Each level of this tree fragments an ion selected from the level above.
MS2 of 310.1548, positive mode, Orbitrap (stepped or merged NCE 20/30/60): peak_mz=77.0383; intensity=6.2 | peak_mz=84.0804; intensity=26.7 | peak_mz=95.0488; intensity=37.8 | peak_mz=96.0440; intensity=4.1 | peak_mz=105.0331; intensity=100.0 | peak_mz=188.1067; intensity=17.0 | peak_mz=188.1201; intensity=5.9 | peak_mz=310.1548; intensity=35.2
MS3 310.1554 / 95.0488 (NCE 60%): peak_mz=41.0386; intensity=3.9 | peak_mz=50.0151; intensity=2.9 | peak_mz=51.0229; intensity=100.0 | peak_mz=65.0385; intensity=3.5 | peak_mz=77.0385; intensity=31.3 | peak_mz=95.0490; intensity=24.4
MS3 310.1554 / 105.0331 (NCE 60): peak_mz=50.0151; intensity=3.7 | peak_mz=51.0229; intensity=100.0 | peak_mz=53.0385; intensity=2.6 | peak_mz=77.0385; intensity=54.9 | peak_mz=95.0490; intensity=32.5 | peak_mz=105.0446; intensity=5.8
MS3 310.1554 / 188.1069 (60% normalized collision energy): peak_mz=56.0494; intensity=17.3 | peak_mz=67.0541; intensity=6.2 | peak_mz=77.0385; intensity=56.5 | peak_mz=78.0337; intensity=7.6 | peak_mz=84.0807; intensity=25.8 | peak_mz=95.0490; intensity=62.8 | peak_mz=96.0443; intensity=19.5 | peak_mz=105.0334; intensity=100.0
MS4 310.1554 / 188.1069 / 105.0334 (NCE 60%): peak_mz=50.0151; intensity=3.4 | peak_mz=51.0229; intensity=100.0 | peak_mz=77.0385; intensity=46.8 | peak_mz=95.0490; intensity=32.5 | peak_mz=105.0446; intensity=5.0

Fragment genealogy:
C18H20N3O2+, minus C12H13N3O gives C6H7O+
C18H20N3O2+, minus C11H15N3O gives C7H5O+
C18H20N3O2+, minus C6H6N2O gives C12H14NO+, minus C5H9N gives C7H5O+
Q: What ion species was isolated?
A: [M+H]+
Q: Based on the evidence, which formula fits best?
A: C18H19N3O2
Q: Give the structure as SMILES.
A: O=C(NC1CCCN(C(=O)c2ccccc2)C1)c1ccccn1
